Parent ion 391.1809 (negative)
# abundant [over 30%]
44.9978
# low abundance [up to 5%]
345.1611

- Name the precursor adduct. [M+HCOO]-
- Assigned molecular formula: C18H26N4OS
- Connectivity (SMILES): CC(C)(C)NC(=O)NCC1CCN(c2nc3ccccc3s2)CC1
- Instrument: Orbitrap ID-X
- CE: 20% (normalized)
